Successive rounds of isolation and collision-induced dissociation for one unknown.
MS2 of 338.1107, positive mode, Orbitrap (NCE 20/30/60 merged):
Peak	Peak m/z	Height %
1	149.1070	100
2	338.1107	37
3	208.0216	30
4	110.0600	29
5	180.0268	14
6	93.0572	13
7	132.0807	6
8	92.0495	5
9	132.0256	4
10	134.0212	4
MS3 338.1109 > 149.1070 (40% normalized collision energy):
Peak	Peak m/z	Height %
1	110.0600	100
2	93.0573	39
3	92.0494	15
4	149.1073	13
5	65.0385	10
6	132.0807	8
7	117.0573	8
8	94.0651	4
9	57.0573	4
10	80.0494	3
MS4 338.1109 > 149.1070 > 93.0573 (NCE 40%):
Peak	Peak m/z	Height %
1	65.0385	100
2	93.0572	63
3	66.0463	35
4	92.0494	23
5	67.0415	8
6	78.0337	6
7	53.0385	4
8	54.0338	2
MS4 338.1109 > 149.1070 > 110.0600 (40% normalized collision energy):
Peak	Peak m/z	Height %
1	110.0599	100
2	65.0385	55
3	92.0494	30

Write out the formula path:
C16H15F3N3O2+ -(C7H2F3NO2)-> C9H13N2+ -(C3H6N)-> C6H7N+
Adduct: [M+H]+
Formula: C16H14F3N3O2
Smiles: O=C(c1cc(C(F)(F)F)c[nH]c1=O)N(Cc1ccccn1)C1CC1
